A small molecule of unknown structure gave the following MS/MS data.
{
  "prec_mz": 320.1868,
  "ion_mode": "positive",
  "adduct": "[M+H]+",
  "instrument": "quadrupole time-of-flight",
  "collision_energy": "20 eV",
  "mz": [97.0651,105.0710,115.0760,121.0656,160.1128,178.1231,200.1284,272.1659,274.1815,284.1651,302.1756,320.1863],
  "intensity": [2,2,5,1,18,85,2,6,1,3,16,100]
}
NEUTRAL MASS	319.1784
PRECURSOR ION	C18H26NO4+
FRAGMENTS	302.1756 C18H24NO3+; 178.1231 C11H16NO+; 160.1128 C11H14N+
FORMULA	C18H25NO4
SMILES	CC1CN(C(=O)C(O)C2CCOCC2)CC(c2ccccc2)O1
